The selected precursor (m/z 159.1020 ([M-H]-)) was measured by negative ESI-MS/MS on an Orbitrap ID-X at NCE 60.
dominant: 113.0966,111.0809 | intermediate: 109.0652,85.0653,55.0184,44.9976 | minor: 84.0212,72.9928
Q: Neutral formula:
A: C8H16O3
Q: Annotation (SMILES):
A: CCCCCCC(O)C(=O)O
Q: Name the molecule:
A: 2-HYDROXYOCTANOIC ACID
